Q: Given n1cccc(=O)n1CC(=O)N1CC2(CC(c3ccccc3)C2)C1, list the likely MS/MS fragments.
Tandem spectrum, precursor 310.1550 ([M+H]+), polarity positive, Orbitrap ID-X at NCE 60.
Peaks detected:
W, below 5%: 115.0539 [C9H7+] / 142.0775 [C11H10+] / 79.0539 [C6H7+] / 128.0617 [C10H8+] / 56.0493 [C3H6N+] / 54.0336 [C3H4N+] / 82.0648 [C5H8N+]
M, 5-30%: 129.0695 [C10H9+] / 81.0443 [C4H5N2+] / 137.0342 [C6H5N2O2+] / 127.0499
S, above 30% of base peak: 109.0393 [C5H5N2O+] / 91.0539 [C7H7+] / 97.0393 [C4H5N2O+]
